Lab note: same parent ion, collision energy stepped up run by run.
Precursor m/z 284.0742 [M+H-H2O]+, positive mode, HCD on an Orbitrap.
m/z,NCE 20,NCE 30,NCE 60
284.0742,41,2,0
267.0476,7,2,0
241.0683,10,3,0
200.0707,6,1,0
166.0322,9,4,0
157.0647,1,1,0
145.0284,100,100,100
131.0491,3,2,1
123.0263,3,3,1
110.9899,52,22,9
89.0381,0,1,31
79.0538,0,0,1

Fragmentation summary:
145.0284 C9H5O2+, 110.9899 C5H3OS+, 89.0381 C7H5+
Suggest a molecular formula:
C16H15NO3S
Structure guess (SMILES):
c1cccc2oc(C(=O)NCC(C)(O)c3cccs3)cc12
